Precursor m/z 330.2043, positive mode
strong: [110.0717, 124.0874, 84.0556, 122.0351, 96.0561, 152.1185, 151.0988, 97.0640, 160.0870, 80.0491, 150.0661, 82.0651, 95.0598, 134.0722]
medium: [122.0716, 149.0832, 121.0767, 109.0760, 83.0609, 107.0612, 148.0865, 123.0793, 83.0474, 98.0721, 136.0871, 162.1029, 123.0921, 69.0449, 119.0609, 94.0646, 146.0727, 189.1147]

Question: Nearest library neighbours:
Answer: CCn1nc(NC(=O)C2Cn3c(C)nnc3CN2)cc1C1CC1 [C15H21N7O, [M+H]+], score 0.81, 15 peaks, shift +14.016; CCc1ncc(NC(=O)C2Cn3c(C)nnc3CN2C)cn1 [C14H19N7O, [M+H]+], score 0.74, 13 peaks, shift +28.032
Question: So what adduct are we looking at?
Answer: [M+H]+
Question: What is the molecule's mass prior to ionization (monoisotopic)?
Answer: 329.1964
Question: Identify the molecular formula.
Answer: C16H23N7O
Question: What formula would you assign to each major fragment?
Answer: 160.0870 C9H10N3+; 152.1185 C8H14N3+; 151.0988 C7H11N4+; 124.0874 C6H10N3+; 110.0717 C5H8N3+; 96.0561 C4H6N3+; 84.0556 C3H6N3+; 80.0491 C5H6N+
Question: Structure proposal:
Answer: CCn1nc(NC(=O)C2Cn3c(C)nnc3CN2C)cc1C1CC1
Question: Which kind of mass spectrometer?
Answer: Bruker timsTOF Pro 2
Question: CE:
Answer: 60 eV
Question: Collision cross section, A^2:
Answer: 183.9
